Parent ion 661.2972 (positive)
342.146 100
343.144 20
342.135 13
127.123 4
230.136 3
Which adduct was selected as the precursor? [2M+Na]+
Uncharged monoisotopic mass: 319.1532
Elemental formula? C16H21N3O4
Contained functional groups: ester, amide, alcohol, methoxy, pyridine, pyrrolidine
Enter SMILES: C(=O)(c1ccc(N2CCCC2)nc1)N1CC(O)CC1C(=O)OC
Instrument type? Bruker timsTOF Pro 2
CE: 40 eV
Collision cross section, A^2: 263.0
